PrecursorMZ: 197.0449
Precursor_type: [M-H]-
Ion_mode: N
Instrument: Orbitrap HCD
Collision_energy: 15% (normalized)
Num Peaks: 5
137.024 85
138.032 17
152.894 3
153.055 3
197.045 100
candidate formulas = C7H12F2O2S (-2.2 ppm), C9H10O5 (-3.3 ppm), C5H6F4N4 (-3.4 ppm), C10H11FOS (+3.6 ppm)
formula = C9H10O5
fragments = 153.055 C8H9O3-, 138.032 C7H6O3-, 137.024 C7H5O3-
np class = Shikimates and Phenylpropanoids; Phenylpropanoids (C6-C3); Cinnamic acids and derivatives
smiles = c1(C(O)C(=O)O)ccc(O)c(OC)c1
name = Vanillylmandelic acid
